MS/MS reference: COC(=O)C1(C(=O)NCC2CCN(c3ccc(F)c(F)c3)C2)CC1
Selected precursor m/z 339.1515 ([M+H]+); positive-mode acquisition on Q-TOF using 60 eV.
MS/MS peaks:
{"mz": [95.0133, 97.0294, 99.0442, 113.0202, 114.0276, 115.0347, 127.0383, 140.0313, 141.0291, 142.0470, 153.0393, 154.0463, 155.0543, 166.0470, 168.0630, 179.0545, 180.0623, 181.0710, 194.0785, 196.0941],
 "intensity": [85, 7, 9, 43, 18, 9, 38, 100, 14, 78, 12, 23, 9, 18, 19, 16, 24, 14, 55, 21],
 "annotation": ["C5H3O2+", "", "C5H7O2+", "C6H3F2+", "C6H4F2+", "C6H5F2+", "C6H7O3+", "C7H4F2N+", "", "C7H6F2N+", "C8H5F2N+", "C8H6F2N+", "C8H7F2N+", "C9H6F2N+", "C9H8F2N+", "C10H7F2N+", "C10H8F2N+", "C10H9F2N+", "C11H10F2N+", "C11H12F2N+"]}
